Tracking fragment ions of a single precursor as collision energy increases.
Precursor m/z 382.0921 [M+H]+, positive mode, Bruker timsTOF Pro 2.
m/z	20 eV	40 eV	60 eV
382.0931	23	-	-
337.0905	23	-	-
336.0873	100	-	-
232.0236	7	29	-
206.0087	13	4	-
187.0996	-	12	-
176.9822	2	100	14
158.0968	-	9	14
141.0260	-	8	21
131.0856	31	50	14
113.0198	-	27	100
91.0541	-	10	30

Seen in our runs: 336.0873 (C17H16F2NO2S+) tops the low-energy scan, 113.0198 (C6H3F2+) tops the high-energy scan.
1. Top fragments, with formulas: 336.0873 C17H16F2NO2S+; 232.0236 C9H8F2NO2S+; 206.0087 C7H6F2NO2S+; 187.0996 C12H13NO+; 176.9822 C6H3F2O2S+; 158.0968 C11H12N+; 131.0856 C10H11+; 113.0198 C6H3F2+
2. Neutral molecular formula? C18H17F2NO4S
3. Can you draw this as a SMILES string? O=C(O)C1(c2ccccc2)CCN(S(=O)(=O)c2ccc(F)c(F)c2)CC1
